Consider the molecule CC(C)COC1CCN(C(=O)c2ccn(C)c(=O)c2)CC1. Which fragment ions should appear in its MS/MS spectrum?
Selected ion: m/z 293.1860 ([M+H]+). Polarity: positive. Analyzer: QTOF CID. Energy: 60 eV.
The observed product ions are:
67.018; 6 = C4H3O+ | 67.042; 6 = C4H5N+ | 78.034; 36 = C5H4N+ | 80.050; 83 = C5H6N+ | 82.065; 10 = C5H8N+ | 92.049; 8 = C6H6N+ | 94.065; 5 = C6H8N+ | 108.045; 26 = C6H6NO+ |
109.053; 100 = C6H7NO+ | 110.060; 88 = C6H8NO+ | 123.068; 11 = C7H9NO+ | 124.075; 10 = C7H10NO+ | 136.040; 14 = C7H6NO2+ | 136.076; 10 = C8H10NO+ | 138.055; 12 = C7H8NO2+ | 165.066; 18 = C8H9N2O2+
CCS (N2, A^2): 179.9
